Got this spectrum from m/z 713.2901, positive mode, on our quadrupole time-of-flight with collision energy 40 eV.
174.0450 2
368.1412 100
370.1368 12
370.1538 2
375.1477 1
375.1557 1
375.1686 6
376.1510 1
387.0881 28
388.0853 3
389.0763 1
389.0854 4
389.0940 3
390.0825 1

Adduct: [2M+Na]+
Formula: C18H23N3O2S
